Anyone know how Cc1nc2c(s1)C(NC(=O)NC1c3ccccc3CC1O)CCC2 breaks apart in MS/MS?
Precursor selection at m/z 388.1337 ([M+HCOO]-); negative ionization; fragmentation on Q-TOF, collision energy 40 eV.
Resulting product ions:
dominant [over 30%] at m/z 130.0666 [C9H8N-]	148.0757 [C9H10NO-].
intermediate [5 to 30%] at m/z 148.0804	324.1170 [C18H18N3OS-].
minor [up to 5%] at m/z 129.0598 [C9H7N-]	149.0935	324.1276.
